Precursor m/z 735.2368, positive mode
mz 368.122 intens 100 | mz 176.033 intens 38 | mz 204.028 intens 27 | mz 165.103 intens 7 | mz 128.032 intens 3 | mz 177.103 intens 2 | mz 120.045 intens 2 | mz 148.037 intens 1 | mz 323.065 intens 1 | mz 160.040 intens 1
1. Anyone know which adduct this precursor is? [2M+H]+
2. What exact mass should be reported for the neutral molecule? 367.1144
3. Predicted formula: C17H16F3N3O3
4. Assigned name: N,N-dimethyl-4-(2-{[6-(trifluoromethyl)pyridin-2-yl]oxy}acetamido)benzamide
5. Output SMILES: CN(C)C(=O)c1ccc(NC(=O)COc2cccc(C(F)(F)F)n2)cc1
6. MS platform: Bruker timsTOF Pro 2
7. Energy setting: stepped 20/40/60 eV
8. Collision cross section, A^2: 250.4
